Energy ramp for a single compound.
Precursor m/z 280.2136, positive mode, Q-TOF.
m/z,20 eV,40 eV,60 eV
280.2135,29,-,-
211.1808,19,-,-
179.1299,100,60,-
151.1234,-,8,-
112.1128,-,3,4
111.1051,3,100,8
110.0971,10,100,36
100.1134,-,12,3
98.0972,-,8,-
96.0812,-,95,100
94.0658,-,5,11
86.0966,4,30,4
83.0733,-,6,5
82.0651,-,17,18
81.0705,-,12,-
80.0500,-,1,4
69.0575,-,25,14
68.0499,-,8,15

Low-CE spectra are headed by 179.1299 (C9H15N4+); high-CE spectra are headed by 96.0812 (C6H10N+).
{"adduct": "[M+H]+", "fragments": "211.1808 C12H23N2O+; 179.1299 C9H15N4+; 111.1051 C7H13N+; 110.0971 C7H12N+; 100.1134 C6H14N+; 96.0812 C6H10N+; 94.0658 C6H8N+; 86.0966 C5H12N+", "formula": "C14H25N5O", "smiles": "CC(C(=O)N(C)C(C)C)N1CCC(n2ccnn2)CC1"}
